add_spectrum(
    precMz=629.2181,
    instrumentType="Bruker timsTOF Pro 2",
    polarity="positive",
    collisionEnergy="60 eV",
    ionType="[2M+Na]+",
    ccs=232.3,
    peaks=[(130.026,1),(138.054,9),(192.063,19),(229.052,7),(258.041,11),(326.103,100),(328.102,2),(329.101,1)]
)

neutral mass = 303.1140
formula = C13H21NO5S
precursor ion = C26H42N2NaO10S2+
smiles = O=C(O)C1CCCN1C(=O)CCS(=O)(=O)C1CCCC1
name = (2R)-1-[3-(cyclopentanesulfonyl)propanoyl]pyrrolidine-2-carboxylic acid
